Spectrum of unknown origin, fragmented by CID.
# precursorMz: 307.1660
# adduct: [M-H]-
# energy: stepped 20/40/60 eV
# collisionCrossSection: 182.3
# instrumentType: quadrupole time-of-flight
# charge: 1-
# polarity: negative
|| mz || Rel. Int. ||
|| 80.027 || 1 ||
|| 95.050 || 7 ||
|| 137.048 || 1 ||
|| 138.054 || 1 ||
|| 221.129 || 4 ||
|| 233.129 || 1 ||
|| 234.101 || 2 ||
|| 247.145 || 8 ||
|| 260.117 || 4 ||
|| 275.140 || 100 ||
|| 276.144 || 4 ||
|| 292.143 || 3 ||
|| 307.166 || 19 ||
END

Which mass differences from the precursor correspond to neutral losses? CH4O (methanol) to 275.140
Elemental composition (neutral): C16H24N2O4
Can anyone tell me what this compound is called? 2-ethyl-N-[1-(3-methoxypropanoyl)piperidin-4-yl]furan-3-carboxamide
What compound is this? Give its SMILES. CCc1occc1C(=O)NC1CCN(C(=O)CCOC)CC1
